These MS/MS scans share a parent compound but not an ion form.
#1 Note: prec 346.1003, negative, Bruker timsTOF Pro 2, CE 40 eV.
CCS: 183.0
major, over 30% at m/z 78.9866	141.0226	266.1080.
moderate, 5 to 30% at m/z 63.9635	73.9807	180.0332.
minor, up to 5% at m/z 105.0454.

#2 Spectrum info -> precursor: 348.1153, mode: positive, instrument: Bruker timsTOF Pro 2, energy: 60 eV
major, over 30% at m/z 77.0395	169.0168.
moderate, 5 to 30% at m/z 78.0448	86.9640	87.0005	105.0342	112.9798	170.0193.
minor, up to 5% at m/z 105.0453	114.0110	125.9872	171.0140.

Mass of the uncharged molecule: 347.1076 from 346.1003 as [M-H]-; 347.1080 from 348.1153 as [M+H]+.
State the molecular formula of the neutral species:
C14H22ClN3O3S
Assign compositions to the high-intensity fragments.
from the [M+H]+ precursor, 169.0168 C7H6ClN2O+
Tentative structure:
CCC(CC)(CNC(=O)c1[nH]nc(C2CC2)c1Cl)S(C)(=O)=O
